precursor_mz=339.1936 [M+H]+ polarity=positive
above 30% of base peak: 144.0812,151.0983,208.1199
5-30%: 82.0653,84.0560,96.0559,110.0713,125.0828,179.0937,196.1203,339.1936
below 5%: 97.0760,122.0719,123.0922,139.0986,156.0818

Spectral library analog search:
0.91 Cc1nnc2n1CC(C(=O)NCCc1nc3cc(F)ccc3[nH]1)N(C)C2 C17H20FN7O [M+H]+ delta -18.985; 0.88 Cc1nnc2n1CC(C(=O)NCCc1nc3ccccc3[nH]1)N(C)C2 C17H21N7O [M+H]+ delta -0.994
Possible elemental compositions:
C18H22N6O (+2.4 ppm), C16H27N4O2P (-2.5 ppm), C12H24F2N6O3 (-4.4 ppm), C13H22F4N6 (+6.3 ppm), C15H32ClN2O2P (-7.9 ppm); 35 CHNOPSFCl formulas within 10 ppm
What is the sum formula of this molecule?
C18H22N6O
Fragmentation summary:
208.1199 C9H14N5O+, 196.1203 C8H14N5O+, 151.0983 C7H11N4+, 144.0812 C10H10N+, 125.0828 C5H9N4+
SMILES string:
Cc1nnc2n1CC(C(=O)NCCc1cc3ccccc3[nH]1)N(C)C2
Instrument:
Bruker timsTOF Pro 2
Energy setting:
40 eV
Collision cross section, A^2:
170.6
